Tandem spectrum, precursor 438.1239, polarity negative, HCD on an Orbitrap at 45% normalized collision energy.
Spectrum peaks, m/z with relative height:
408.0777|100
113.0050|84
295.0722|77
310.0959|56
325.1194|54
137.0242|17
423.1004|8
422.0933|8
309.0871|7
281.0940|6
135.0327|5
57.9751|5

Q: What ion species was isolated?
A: [M-H]-
Q: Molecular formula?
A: C21H21N5O4S
Q: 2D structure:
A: COc1cc(C(=O)Nc2ccc(-c3nn4c(C)nnc4s3)cc2C)cc(OC)c1OC
